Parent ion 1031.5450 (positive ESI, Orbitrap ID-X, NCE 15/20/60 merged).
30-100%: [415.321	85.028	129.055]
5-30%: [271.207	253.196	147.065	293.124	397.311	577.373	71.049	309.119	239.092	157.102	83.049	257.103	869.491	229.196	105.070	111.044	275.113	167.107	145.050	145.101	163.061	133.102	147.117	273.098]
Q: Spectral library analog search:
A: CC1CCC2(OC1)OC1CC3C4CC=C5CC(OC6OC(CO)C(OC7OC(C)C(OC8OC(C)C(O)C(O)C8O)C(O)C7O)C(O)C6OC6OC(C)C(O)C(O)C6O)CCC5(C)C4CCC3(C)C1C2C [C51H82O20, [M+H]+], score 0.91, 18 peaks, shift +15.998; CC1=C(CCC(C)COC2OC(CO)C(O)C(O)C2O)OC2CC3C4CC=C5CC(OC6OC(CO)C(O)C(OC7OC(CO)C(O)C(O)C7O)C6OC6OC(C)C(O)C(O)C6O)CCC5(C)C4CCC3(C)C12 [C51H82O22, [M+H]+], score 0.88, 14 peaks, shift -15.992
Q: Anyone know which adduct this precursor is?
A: [M+H]+
Q: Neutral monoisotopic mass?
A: 1030.5349
Q: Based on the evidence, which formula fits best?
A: C51H82O21
Q: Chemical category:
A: Steroidal glycosides
Q: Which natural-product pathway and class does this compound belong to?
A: Terpenoids / Steroids
Q: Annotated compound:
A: Pseudoprotodioscin
Q: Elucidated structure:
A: CC1=C(CCC(C)COC2OC(CO)C(O)C(O)C2O)OC2CC3C4CC=C5CC(OC6OC(CO)C(OC7OC(C)C(O)C(O)C7O)C(O)C6OC6OC(C)C(O)C(O)C6O)CCC5(C)C4CCC3(C)C12
Q: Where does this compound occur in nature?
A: Smilax china, Dioscorea panthaica, Smilax stans, Asparagus cochinchinensis, among others
